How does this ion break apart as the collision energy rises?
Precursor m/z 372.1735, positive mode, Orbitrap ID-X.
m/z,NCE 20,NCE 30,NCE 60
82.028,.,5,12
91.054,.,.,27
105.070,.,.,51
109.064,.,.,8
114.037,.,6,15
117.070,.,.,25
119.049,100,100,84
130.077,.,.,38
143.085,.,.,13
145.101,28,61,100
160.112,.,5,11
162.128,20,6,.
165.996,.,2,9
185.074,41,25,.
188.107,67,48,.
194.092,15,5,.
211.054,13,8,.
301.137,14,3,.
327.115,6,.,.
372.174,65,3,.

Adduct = [M+H]+
Fragments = 301.137 C17H21N2OS+; 211.054 C9H11N2O2S+; 188.107 C12H14NO+; 185.074 C8H13N2OS+; 162.128 C11H16N+; 160.112 C11H14N+; 145.101 C11H13+; 143.085 C11H11+
Formula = C20H25N3O2S
Smiles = C1CC(c2cccc(C)c2)N(C(=O)Nc2cc(C(=O)NCC)sc2C)C1
